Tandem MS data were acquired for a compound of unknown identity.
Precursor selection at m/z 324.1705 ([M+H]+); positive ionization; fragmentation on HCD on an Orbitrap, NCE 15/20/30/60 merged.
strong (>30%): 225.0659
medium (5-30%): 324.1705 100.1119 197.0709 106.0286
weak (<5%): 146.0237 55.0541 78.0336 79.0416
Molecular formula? C19H21N3O2. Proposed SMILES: O=C(Nc1ccccc1C(=O)N1CCCCCC1)c1ccncc1.
